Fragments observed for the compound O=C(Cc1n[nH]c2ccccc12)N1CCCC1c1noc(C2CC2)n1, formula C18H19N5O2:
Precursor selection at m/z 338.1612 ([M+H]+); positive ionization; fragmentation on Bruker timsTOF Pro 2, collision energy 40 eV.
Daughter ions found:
**strong [above 30% of base peak]** 70.0659,131.0609
**medium [5-30%]** 159.0559
**weak [below 5%]** 77.0393,104.0503,112.0878,180.1138
CCS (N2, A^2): 182.9
